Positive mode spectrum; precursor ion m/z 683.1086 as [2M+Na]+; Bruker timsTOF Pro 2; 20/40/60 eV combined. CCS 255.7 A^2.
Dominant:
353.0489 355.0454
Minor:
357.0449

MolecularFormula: C17H15ClN2OS
